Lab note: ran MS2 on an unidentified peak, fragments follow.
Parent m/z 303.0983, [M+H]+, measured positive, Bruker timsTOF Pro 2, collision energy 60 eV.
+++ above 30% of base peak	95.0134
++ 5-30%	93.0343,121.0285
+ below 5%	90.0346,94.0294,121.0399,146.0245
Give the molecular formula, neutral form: C15H14N2O5. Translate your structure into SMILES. O=C(O)CCNC(=O)c1ccc(NC(=O)c2ccco2)cc1.
